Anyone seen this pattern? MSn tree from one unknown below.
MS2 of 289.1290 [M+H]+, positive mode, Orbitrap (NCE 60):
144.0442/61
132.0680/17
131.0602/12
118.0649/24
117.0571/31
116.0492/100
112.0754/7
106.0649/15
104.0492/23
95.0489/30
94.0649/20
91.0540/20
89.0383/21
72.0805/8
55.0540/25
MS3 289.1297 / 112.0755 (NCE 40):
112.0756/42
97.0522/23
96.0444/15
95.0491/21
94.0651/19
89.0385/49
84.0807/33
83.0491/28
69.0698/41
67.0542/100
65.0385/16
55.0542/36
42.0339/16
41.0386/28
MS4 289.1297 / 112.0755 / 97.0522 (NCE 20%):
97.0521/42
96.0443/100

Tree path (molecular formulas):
C14H17N4O3+, minus C8H7N3O2 gives C6H10NO+, minus CH3 gives C5H7NO+
1. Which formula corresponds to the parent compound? C14H16N4O3
2. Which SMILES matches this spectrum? CC(C)C(NC(=O)c1cn(-c2ccccc2)nn1)C(=O)O
